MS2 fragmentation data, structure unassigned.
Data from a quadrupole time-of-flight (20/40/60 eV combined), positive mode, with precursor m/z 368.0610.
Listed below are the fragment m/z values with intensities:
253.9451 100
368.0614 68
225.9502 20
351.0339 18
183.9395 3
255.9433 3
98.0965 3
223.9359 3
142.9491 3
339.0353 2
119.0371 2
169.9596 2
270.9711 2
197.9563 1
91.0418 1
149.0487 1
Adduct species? [M+H]+
Mass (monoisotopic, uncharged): 367.0532
Precursor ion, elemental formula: C15H19BrN3O3+
Formula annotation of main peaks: 351.0339 C15H16BrN2O3+; 253.9451 C9H5BrNO3+; 225.9502 C8H5BrNO2+
Calculated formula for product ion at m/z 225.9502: C8H5BrNO2+
Losses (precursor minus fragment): H3N (ammonia) to 351.0339
Composition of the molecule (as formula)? C15H18BrN3O3
What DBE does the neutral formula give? 8
What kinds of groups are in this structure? amide; lactam; secondary amine; benzene ring; pyrrolidine; aryl bromide
Structure, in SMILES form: C1CNC(C)(C)C1NC(=O)c1cc2c(cc1Br)NC(=O)CO2
